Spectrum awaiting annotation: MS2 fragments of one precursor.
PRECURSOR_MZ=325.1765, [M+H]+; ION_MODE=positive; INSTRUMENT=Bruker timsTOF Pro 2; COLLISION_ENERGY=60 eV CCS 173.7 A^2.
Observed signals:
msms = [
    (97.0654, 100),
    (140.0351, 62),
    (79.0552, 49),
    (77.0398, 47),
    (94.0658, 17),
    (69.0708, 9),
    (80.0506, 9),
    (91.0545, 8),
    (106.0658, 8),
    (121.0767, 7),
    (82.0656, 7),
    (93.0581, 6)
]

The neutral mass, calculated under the [M+H]+ assumption, is 325.1765 - 1.0073 = 324.1692 Da.
Candidates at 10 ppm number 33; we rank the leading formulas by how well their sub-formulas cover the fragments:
C16H24N2O5 +2.2 ppm, 100%
C14H26F2N2O2S +2.8 ppm, 93%
C17H20N6O -2.0 ppm, 81%
C14H21FN6O2 -5.5 ppm, 81%
C16H24N2O5 (+2.2 ppm, RDBE 6) gives the best fit to the product ions.
Diagnostic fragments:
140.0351 C6H6NO3+, loss of C10H19NO2
106.0658 C7H8N+, loss of C9H17NO5
97.0654 C6H9O+, loss of C10H16N2O4
94.0658 C6H8N+, loss of C10H17NO5
91.0545 C7H7+, loss of C9H18N2O5
80.0506 C5H6N+, loss of C11H19NO5
79.0552 C6H7+, loss of C10H18N2O5
77.0398 C6H5+, loss of C10H20N2O5
69.0708 C5H9+, loss of C11H16N2O5
Annotated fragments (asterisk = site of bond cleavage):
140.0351 *C(=O)c1cc(COC)on1
97.0654 *CC1(*)CCCOC1
The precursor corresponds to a C16H24N2O5 species with structure COCc1cc(C(=O)N2CC(C)(C)OC3(CCCOC3)C2)no1.
